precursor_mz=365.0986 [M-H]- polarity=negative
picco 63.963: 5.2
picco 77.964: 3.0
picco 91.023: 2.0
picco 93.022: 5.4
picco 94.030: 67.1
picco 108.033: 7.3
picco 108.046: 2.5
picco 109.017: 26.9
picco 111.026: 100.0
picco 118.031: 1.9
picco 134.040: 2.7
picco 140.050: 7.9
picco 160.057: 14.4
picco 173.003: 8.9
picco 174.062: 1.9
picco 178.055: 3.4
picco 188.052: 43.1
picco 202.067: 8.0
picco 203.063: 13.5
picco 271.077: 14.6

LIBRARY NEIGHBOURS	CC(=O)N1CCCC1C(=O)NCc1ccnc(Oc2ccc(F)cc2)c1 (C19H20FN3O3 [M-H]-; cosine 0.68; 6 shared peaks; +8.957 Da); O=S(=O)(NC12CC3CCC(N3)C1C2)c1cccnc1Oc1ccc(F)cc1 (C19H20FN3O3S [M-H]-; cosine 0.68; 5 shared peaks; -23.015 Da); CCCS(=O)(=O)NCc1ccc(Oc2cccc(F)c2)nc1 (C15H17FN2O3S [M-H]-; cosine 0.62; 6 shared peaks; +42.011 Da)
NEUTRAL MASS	366.1050
CANDIDATE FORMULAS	C11H18F4N2O7 (+2.4 ppm), C17H19FN2O4S (+2.5 ppm), C14H27Cl2F2O2P (-9.6 ppm); 132 CHNOPSFCl formulas within 10 ppm
FORMULA	C17H19FN2O4S
FRAGMENTS	188.052 C11H7FNO-; 111.026 C6H4FO-; 94.030 C5H4NO-
SMILES	CC1(NS(=O)(=O)c2cccnc2Oc2ccc(F)cc2)CCOCC1
INSTRUMENT	Bruker timsTOF Pro 2
COLLISION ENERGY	60 eV
CCS	180.3
